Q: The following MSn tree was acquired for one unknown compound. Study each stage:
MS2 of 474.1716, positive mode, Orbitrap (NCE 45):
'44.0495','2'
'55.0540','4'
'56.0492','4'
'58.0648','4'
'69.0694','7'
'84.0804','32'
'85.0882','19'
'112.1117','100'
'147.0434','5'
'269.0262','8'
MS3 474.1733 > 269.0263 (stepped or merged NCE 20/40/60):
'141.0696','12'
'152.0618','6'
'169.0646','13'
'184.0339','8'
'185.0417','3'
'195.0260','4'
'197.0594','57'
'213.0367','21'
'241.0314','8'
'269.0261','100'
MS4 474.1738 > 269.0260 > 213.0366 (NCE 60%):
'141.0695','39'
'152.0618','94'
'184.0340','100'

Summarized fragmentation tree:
C28H28NO4S+ -(C13H19NO)-> C15H9O3S+ -(C2O2)-> C13H9OS+
Question: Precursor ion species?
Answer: [M+H]+
Question: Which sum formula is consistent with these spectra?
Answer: C28H27NO4S
Question: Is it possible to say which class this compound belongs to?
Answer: Organooxygen compounds / Carbonyl compounds
Question: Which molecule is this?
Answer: raloxifene
Question: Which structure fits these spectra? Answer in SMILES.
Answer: O=C(c1ccc(OCCN2CCCCC2)cc1)c1c(-c2ccc(O)cc2)sc2cc(O)ccc12
